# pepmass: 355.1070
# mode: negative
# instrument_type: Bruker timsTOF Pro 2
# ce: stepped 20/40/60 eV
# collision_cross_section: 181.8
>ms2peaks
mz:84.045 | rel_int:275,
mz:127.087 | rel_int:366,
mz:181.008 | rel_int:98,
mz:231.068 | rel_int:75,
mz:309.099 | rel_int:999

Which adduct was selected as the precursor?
[M+HCOO]-
Q: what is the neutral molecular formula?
C15H19ClN2O3
Which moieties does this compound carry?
amide; methoxy; benzene ring; pyrrolidine; aryl chloride
Identify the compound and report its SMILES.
COc1ccc(Cl)cc1CC(=O)N1CC(C)C(C(N)=O)C1
